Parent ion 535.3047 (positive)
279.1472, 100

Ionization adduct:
[2M+Na]+
What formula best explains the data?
C16H20N2O
Product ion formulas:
279.1472 C16H20N2NaO+
MS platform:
Bruker timsTOF Pro 2
Energy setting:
40 eV
CCS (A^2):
242.3
